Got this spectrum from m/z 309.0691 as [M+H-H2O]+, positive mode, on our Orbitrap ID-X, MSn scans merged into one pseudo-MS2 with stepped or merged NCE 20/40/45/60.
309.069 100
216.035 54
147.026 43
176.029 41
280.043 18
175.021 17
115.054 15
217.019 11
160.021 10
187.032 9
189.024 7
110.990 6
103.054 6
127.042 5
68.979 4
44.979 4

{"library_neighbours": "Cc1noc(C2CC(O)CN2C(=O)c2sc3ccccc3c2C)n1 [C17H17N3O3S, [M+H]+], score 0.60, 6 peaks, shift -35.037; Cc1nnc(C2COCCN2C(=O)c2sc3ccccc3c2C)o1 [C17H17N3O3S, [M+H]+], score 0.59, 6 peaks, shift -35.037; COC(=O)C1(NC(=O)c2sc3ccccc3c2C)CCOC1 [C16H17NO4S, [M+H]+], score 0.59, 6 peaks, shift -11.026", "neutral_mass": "326.0725", "formula": "C17H14N2O3S", "fragments": "176.029 C10H8OS+, 175.021 C10H7OS+, 147.026 C9H7S+", "smiles": "c1(NCC(O)c2ccc(-c3ccco3)s2)nc2ccccc2o1"}
